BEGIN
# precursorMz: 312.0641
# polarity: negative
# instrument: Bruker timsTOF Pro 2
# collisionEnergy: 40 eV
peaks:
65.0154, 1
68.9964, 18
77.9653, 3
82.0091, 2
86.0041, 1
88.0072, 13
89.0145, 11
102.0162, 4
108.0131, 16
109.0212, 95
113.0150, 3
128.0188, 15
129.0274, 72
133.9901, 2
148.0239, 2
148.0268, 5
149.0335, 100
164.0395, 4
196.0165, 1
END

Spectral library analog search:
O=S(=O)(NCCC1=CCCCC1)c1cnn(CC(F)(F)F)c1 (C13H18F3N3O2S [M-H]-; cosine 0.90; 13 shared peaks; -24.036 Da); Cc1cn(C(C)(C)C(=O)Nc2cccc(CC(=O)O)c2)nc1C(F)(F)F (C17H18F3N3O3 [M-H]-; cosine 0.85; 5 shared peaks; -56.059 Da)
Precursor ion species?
[M-H]-
Formula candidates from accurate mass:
C16H7N7O (+0.5 ppm), C10H14F3N3O3S (+1.9 ppm), C12H13ClFN5O2 (-9.0 ppm); 59 CHNOPSFCl formulas within 10 ppm
Formula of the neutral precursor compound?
C10H14F3N3O3S
Looking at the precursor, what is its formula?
C10H13F3N3O3S-
Title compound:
N-(3-methyloxolan-3-yl)-1-(2,2,2-trifluoroethyl)-1H-pyrazole-4-sulfonamide
Structural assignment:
CC1(NS(=O)(=O)c2cnn(CC(F)(F)F)c2)CCOC1
